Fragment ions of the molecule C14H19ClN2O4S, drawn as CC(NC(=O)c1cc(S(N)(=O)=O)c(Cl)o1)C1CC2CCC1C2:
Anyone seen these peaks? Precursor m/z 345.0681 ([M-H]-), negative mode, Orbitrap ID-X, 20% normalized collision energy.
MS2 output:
#m/z (Th)	Rel. Int.	Annotation
56.9800	3
77.9651	5	NO2S-
80.0138	2
95.9756	11
143.9756	17	C4H2NO3S-
169.9550	3	C5NO4S-
217.1340	6
229.1341	22
230.1181	31	C14H16NO2-
244.1211	11
245.1289	23
266.0849	11	C13H16NO3S-
309.0911	95	C14H17N2O4S-
345.0679	100	C14H18ClN2O4S-
